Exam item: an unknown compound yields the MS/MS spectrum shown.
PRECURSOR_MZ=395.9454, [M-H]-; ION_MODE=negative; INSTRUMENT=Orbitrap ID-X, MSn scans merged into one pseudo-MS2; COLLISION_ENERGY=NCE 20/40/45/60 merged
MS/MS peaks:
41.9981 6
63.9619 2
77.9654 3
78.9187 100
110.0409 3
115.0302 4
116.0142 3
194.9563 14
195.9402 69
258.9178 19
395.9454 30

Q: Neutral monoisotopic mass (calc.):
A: 396.9532
Q: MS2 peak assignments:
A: 258.9178 C7H4BrN2O2S-, 115.0302 C7H3N2-, 78.9187 Br-, 77.9654 NO2S-, 41.9981 CNO-
Q: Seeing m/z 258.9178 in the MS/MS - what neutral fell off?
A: C7H4FNO
Q: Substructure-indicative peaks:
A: 78.9187 = bromide, 41.9981 = cyanate
Q: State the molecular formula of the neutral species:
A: C14H9BrFN3O3S
Q: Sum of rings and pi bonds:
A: 11
Q: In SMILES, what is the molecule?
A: c1c(Br)cc(C#N)cc1S(=O)(=O)NC(=O)Cc1ccc(F)cn1
